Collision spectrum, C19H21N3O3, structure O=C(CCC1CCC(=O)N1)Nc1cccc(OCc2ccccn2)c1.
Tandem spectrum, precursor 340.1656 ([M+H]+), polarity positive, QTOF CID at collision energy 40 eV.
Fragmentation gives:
above 30% of base peak: 92.050 [C6H6N+] 93.058 [C6H7N+] 140.071 [C7H10NO2+] 201.103 [C12H13N2O+] | 5-30%: 97.066 [C6H9O+] 109.053 [C6H7NO+] 112.077 [C6H10NO+] 122.061 [C7H8NO+]
